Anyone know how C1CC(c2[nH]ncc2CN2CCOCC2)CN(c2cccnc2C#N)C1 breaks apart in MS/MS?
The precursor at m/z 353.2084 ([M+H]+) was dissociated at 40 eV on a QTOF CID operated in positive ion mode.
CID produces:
{"mass": [121.0771, 135.0922, 147.0925, 158.0719, 170.0719, 184.0871, 195.0802, 221.0825, 222.1032, 239.1295, 249.1141, 266.1413], "y": [519, 123, 757, 123, 124, 134, 156, 170, 137, 164, 316, 1000], "assignment": ["C7H9N2+", "C8H11N2+", "C9H11N2+", "C9H8N3+", "C10H8N3+", "C11H10N3+", "", "C13H9N4+", "C14H12N3+", "C14H15N4+", "C15H13N4+", "C15H16N5+"]}
Collision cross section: 182.8
